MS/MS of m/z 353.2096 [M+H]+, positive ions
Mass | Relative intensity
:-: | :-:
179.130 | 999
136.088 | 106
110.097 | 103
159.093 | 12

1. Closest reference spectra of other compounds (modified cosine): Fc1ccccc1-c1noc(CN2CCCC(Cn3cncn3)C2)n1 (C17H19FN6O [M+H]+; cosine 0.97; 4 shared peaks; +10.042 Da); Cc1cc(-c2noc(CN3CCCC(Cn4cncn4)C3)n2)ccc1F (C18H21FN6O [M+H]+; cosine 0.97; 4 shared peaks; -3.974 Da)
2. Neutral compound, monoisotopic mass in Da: 352.2012
3. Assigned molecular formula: C19H24N6O
4. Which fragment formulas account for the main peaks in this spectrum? 179.130 C9H15N4+; 136.088 C7H10N3+; 110.097 C7H12N+
5. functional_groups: tertiary amine, benzene ring, piperidine
6. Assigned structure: c1cc(CC)ccc1-c1noc(CN2CCCC(Cn3cncn3)C2)n1
7. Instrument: Bruker timsTOF Pro 2
8. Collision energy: 40 eV
9. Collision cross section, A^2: 189.8
